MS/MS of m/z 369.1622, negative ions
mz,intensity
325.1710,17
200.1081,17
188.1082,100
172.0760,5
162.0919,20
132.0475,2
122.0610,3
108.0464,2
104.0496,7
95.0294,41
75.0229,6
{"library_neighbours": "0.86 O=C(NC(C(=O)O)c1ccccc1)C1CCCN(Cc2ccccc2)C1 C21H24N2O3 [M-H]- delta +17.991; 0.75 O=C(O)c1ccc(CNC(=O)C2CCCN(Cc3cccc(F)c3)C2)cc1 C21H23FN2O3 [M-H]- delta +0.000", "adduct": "[M-H]-", "formula": "C21H23FN2O3", "fragments": "188.1082 C12H14NO-; 162.0919 C10H12NO-; 95.0294 C6H4F-", "smiles": "O=C(O)C(NC(=O)C1CCCN(Cc2cccc(F)c2)C1)c1ccccc1", "instrument": "Bruker timsTOF Pro 2", "collision_energy": "40 eV", "ccs": "210.6"}
